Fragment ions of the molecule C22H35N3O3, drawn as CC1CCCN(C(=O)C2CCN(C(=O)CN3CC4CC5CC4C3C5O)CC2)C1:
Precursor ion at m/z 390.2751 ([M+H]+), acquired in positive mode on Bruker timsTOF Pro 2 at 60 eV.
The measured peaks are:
82.0650 | 9 <C5H8N+> / 93.0701 | 5 <C7H9+> / 105.0699 | 3 <C8H9+> / 110.0609 | 4 <C6H8NO+> / 111.0680 | 2 <C6H9NO+> / 134.0970 | 17 <C9H12N+> / 152.1073 | 100 <C9H14NO+> / 178.0866 | 6 <C10H12NO2+>
Collision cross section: 192.0
